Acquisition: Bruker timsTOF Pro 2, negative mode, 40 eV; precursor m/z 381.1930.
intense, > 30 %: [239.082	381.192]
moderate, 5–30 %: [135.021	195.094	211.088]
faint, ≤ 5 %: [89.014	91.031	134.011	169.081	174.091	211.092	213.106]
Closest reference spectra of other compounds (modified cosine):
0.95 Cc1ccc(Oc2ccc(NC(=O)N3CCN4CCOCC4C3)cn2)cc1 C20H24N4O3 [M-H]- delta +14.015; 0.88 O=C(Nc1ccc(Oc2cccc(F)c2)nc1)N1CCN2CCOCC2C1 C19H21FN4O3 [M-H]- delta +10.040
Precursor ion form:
[M-H]-
What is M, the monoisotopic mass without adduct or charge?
382.2005
Elemental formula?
C21H26N4O3
SMILES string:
Cc1ccc(Oc2ccc(NC(=O)N3CCN4CCOCC4C3)cn2)cc1C
